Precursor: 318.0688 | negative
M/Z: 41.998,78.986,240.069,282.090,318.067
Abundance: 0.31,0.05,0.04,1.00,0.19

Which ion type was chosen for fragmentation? [M+Cl]-
Formulas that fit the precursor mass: C10H11F2N7O (+0.3 ppm), C12H17N3O3S (+1.2 ppm), C15H13F4N (+3.5 ppm); 15 CHNOPSFCl formulas within 5 ppm
Which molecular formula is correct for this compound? C12H17N3O3S
Major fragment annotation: 282.090 C12H16N3O3S-; 78.986 CH3O2S-; 41.998 CNO-
Can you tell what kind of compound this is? Prenol lipids / Monoterpenoids
Notes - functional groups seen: sulfone; guanidine; benzene ring
Structure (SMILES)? CC(C)c1ccc(C(=O)N=C(N)N)cc1S(C)(=O)=O
Can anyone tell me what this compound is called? N-carbamimidoyl-3-methylsulfonyl-4-propan-2-ylbenzamide
MS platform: Orbitrap ID-X
Energy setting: merged NCE 15/20/60
